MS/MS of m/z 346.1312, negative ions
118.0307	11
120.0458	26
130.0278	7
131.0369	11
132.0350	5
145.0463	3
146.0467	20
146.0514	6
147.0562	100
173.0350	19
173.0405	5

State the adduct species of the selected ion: [M-H]-. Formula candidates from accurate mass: C19H17N5O2 (+0.7 ppm), C13H24F3NO4S (+1.9 ppm), C12H22FN7S2 (+6.5 ppm), C13H22ClN5O4 (+7.0 ppm), C13H21F4NO5 (+8.3 ppm); 63 CHNOPSFCl formulas within 10 ppm. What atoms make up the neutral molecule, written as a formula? C19H17N5O2. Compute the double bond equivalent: 14. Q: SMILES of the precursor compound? Cc1cn(-c2ccccc2)nc1NC(=O)Nc1ccc2c(c1)CC(=O)N2. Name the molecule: 3-(4-methyl-1-phenyl-1H-pyrazol-3-yl)-1-(2-oxo-2,3-dihydro-1H-indol-5-yl)urea. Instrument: Bruker timsTOF Pro 2. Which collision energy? 60 eV. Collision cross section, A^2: 197.2.
